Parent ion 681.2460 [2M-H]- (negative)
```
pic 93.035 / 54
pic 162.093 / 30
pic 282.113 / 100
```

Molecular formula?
C19H19NO5
Does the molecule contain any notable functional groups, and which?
carboxylic acid, amide, phenol, benzene ring
Translate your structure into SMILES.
CC1CCN(C(=O)c2ccc(OCC(=O)O)cc2)c2c(O)cccc21
Which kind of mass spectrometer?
Bruker timsTOF Pro 2
Energy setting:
60 eV
Collision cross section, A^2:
252.3
